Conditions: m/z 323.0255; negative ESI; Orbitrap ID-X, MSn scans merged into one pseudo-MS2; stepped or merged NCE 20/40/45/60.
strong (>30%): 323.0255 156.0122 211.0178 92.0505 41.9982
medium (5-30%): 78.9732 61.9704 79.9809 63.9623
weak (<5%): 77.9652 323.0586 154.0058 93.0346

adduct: [M-H]-
formula: C14H13ClN2O3S
groups: amide, sulfonamide, benzene ring, aryl chloride
smiles: NS(=O)(=O)c1ccc(CNC(=O)c2ccccc2Cl)cc1
name: 2-chloro-N-(4-sulfamoylbenzyl)benzamide
